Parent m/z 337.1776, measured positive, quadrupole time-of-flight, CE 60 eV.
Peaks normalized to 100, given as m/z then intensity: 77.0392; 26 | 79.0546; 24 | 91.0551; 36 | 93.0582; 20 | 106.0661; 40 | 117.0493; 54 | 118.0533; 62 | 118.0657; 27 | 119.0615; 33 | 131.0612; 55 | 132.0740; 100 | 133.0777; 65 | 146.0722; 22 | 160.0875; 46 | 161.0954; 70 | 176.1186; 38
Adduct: [M+H]+
Neutral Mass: 336.1699
Formula: C18H20N6O
Groups: amide, aniline nitrogen, nitrile, pyridine, pyrrolidine
Smiles: Cc1nc(C(=O)N2CCCC2c2ccc(N(C)C)nn2)ccc1C#N
